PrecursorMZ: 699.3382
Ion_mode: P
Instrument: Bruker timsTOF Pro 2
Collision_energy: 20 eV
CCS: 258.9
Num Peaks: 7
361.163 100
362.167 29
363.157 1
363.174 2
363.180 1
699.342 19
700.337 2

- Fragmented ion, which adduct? [2M+Na]+
- Give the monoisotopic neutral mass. 338.1743
- Determine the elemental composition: C19H22N4O2
- Major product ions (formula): 361.163 C19H22N4NaO2+
